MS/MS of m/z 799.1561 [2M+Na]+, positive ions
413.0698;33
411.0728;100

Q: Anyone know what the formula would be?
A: C19H17ClN2O5
Q: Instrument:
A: Bruker timsTOF Pro 2
Q: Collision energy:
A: 20/40/60 eV combined
Q: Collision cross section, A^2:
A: 282.8
